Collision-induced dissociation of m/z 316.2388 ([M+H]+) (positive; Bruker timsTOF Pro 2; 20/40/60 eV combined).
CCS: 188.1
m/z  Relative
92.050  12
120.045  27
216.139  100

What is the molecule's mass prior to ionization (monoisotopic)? 315.2311. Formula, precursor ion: C19H30N3O+. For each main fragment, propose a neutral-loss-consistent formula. 216.139 C14H18NO+; 120.045 C7H6NO+; 92.050 C6H6N+. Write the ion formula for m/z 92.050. C6H6N+. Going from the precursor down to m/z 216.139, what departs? C5H12N2. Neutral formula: C19H29N3O. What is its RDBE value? 7. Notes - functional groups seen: amide, tertiary amine, aniline nitrogen, benzene ring, piperazine. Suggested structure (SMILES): CC1CCC(Nc2ccc(C(=O)N3CCN(C)CC3)cc2)CC1.
